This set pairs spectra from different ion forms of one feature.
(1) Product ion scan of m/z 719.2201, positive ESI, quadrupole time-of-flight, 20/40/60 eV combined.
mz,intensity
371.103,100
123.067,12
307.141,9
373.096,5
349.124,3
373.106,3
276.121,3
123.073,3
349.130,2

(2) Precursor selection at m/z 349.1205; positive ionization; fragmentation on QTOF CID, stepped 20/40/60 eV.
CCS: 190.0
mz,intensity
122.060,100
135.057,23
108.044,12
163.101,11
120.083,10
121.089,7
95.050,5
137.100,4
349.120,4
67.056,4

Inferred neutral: 348.1154 from 719.2201 as [2M+Na]+, 348.1132 from 349.1205 as [M+H]+
Molecular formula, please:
C17H20N2O4S
Label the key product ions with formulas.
from the [2M+Na]+ precursor, 371.103 C17H20N2NaO4S+
What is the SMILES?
c1c(NC(C)=O)cc(C)c(S(=O)(=O)Nc2ccc(OC)cc2)c1C
